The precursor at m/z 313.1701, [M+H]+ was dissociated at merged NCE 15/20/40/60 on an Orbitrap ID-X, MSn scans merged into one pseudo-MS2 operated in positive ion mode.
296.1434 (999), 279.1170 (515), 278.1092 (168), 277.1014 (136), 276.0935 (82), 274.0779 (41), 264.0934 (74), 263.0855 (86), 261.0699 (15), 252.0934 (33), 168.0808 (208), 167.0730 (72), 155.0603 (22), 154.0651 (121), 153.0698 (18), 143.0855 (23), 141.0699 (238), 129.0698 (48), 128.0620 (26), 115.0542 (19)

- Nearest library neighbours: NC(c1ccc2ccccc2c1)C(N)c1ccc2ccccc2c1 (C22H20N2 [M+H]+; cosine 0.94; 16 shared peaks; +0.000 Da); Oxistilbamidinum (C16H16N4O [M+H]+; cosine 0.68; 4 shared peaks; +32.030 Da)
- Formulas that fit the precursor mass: C22H20N2 (+0.6 ppm), C14H24N4O2S (+2.6 ppm), C12H29N2O3PS (-2.6 ppm), C11H23ClF2N6 (-4.0 ppm); 14 CHNOPSFCl formulas within 5 ppm
- Chemical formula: C22H20N2
- Precursor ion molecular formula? C22H21N2+
- Major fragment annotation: 296.1434 C22H18N+; 279.1170 C22H15+; 141.0699 C11H9+
- What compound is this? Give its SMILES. NC(c1cccc2ccccc12)C(N)c1cccc2ccccc12
- Can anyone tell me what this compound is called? (1R,2R)-1,2-Di(naphthalen-1-yl)ethane-1,2-diamine
